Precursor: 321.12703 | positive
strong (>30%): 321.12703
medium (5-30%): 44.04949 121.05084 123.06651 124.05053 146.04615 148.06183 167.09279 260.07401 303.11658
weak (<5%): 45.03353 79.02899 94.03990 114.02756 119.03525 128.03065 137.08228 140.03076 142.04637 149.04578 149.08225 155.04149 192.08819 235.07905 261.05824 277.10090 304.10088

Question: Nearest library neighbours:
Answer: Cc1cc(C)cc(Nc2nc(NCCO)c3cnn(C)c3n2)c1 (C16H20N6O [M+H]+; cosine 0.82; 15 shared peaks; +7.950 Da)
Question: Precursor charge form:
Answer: [M+H]+
Question: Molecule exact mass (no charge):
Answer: 320.1197
Question: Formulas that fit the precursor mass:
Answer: C14H14F2N6O (+0.1 ppm), C14H22F2N2S2 (+1.6 ppm), C12H24F3O2PS (+3.4 ppm); 30 CHNOPSFCl formulas within 5 ppm
Question: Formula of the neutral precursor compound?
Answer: C14H14F2N6O
Question: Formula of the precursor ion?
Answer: C14H15F2N6O+
Question: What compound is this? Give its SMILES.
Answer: n1(C)ncc2c(NCCO)nc(Nc3ccc(F)c(F)c3)nc21
Question: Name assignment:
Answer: 2-((6-((3,4-difluorophenyl)amino)-1-methyl-1H-pyrazolo[3,4-d]pyrimidin-4-yl)amino)ethanol
Question: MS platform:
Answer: Orbitrap ID-X
Question: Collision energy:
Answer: NCE 20/45/60 merged
